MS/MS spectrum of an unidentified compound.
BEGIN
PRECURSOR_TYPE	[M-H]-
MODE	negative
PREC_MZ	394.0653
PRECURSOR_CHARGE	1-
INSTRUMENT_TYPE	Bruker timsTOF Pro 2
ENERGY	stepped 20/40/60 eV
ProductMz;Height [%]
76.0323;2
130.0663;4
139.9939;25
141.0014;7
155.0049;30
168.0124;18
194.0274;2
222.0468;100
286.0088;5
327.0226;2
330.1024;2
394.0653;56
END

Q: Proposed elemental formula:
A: C15H17N5O4S2
Q: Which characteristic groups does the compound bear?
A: aniline nitrogen, nitrile, sulfonamide, benzene ring, pyrazole
Q: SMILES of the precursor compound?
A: CC(C#N)CNS(=O)(=O)c1ccc(S(=O)(=O)N2CCn3nccc32)cc1
Q: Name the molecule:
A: N-(2-cyano-2-methylethyl)-4-{1H,2H,3H-pyrazolo[1,5-a]imidazole-1-sulfonyl}benzene-1-sulfonamide
